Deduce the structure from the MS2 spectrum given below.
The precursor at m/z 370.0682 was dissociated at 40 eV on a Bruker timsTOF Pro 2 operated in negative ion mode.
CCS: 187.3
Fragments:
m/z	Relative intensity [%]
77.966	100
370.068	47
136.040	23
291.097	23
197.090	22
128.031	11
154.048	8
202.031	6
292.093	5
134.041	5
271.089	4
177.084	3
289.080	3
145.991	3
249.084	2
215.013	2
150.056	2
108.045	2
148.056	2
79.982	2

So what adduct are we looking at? [M-H]-. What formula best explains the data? C15H15F2N3O4S. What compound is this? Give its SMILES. NS(=O)(=O)c1ccc(C(=O)N2CCN(c3cc(F)ccc3F)CC2)o1.
